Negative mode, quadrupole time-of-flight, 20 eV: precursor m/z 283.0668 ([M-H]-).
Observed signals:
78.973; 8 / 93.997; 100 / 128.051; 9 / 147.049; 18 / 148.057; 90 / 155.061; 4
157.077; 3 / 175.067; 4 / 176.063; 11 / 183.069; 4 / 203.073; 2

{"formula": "C11H13FN4O2S", "smiles": "Cc1cccc(F)c1-n1cc(CNS(C)(=O)=O)nn1"}
